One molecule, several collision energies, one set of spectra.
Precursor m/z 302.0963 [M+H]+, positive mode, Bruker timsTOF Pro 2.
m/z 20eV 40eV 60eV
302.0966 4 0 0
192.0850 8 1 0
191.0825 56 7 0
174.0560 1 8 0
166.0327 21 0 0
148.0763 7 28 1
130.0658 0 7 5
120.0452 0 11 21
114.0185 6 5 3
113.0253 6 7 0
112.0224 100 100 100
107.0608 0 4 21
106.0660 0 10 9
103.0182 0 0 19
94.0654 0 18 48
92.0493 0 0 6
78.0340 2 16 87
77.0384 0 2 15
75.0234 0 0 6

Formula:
C15H15N3O2S
Structure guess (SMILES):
NC(=O)c1ccc(NC(=O)CCSc2ccccn2)cc1
What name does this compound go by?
4-[3-(pyridin-2-ylsulfanyl)propanamido]benzamide
